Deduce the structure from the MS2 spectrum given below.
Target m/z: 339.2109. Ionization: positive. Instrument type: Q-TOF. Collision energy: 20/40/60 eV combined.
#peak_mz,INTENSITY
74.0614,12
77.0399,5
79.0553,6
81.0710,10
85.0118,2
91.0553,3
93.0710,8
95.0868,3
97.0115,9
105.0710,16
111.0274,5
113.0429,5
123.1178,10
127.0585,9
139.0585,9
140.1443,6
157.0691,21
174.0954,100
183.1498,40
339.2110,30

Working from [M+H]+: M = 339.2109 - 1.0073 = 338.2036 Da.
Against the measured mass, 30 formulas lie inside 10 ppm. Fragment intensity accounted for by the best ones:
C15H31FN2O3S -0.9 ppm, 82%
C18H30N2O2S +2.4 ppm, 100%
C11H27FN8OS +7.0 ppm, 93%
C13H28F2N6S -8.3 ppm, 80%
best_formula=C18H30N2O2S ppm_error=+2.4 rdbe=5
Going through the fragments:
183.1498 C10H19N2O+, loss of C8H12OS
174.0954 C8H16NOS+, loss of C10H15NO
157.0691 C8H13OS+, loss of C10H18N2O
123.1178 C9H15+, loss of C9H16N2O2S
105.0710 C8H9+, loss of C10H22N2O2S
81.0710 C6H9+, loss of C12H22N2O2S
74.0614 C3H8NO+, loss of C15H23NOS
Fragment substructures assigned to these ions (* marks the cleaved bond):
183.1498 *NC(=O)NC1CCCC(C2CC2)C1
174.0954 *NC1CCOC2(CCSC2)C1
157.0691 *C1CCOC2(CCSC2)C1
123.1178 *C1CCCC(C2CC2)C1
Structure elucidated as C1(C2CCCC(NC(=O)NC3CCOC4(CCSC4)C3)C2)CC1; its formula is C18H30N2O2S.
